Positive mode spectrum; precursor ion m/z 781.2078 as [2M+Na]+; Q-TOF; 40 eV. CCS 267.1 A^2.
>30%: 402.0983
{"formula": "C18H21NO6S", "fragments": "402.0983 C18H21NNaO6S+"}
